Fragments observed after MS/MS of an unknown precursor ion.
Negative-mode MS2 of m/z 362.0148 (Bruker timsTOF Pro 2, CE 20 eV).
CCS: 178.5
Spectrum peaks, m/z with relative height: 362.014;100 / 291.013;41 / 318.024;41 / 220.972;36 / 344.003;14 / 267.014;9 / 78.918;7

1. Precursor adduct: [M-H]-
2. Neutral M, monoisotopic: 363.0219
3. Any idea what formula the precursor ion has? C15H13BrN3O3-
4. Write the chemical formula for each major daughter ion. 344.003 C15H11BrN3O2-, 318.024 C14H13BrN3O-, 291.013 C13H12BrN2O-, 220.972 C9H6BrN2-, 78.918 Br-
5. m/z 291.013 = C13H12BrN2O-
6. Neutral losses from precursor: H2O (water) to 344.003, CO2 (carbon dioxide) to 318.024
7. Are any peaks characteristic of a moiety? 78.918 = bromide
8. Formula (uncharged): C15H14BrN3O3
9. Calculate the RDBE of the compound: 10
10. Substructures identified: carboxylic acid; amide; benzene ring; pyrrolidine; pyrazole; aryl bromide
11. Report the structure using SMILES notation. O=C(O)C1CCCN1C(=O)c1cnn(-c2cccc(Br)c2)c1
12. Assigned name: 1-[1-(3-bromophenyl)-1H-pyrazole-4-carbonyl]pyrrolidine-2-carboxylic acid
